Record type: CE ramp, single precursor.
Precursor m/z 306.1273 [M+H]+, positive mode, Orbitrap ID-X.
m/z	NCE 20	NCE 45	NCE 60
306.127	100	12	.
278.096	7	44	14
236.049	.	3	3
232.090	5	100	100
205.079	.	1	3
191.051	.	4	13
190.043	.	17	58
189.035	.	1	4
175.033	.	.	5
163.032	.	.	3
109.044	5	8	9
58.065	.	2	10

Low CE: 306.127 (C15H20N3O2S+) most intense. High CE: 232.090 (C12H14N3S+) most intense.
Fragments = 278.096 C13H16N3O2S+; 232.090 C12H14N3S+; 191.051 C9H9N3S+; 190.043 C9H8N3S+; 58.065 C3H8N+
Formula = C15H19N3O2S
Name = ethyl 4-(propylamino)-6,7-dihydro-5H-cyclopenta[4,5]thieno[2,3-d]pyrimidine-5-carboxylate
Smiles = CCCNc1ncnc2sc3c(c12)C(C(=O)OCC)CC3
